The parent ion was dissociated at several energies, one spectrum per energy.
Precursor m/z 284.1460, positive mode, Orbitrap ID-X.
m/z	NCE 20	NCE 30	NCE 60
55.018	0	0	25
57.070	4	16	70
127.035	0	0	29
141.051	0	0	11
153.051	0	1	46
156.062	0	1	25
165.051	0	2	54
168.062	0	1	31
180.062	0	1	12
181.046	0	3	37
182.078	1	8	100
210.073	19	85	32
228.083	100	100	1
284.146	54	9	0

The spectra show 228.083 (C11H12F2NO2+) as the strongest signal at low energy, with 182.078 (C10H10F2N+) taking its place at high energy.
Question: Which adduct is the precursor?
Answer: [M+H]+
Question: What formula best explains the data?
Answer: C15H19F2NO2
Question: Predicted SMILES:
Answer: CC(C)(C)N1CC(C(=O)O)C(c2ccc(F)cc2F)C1
